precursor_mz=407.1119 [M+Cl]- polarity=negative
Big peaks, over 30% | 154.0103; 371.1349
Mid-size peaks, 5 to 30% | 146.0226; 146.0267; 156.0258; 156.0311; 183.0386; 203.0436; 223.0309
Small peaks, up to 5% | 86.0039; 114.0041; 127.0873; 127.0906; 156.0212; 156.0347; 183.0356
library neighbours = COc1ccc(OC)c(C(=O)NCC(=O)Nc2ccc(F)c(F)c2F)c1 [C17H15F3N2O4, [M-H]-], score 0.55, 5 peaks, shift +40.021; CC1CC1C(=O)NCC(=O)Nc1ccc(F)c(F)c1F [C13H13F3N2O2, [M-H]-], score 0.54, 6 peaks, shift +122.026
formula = C16H19F3N4O3
fragments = 371.1349 C16H18F3N4O3-; 203.0436 C8H6F3N2O-; 146.0226 C6H3F3N-; 127.0873 C6H11N2O-
neutral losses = ClH (hydrogen chloride) to 371.1349
smiles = NC(=O)C1CCN(CC(=O)NCC(=O)Nc2ccc(F)c(F)c2F)CC1
instrument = Bruker timsTOF Pro 2
collision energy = 20/40/60 eV combined
ccs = 187.2
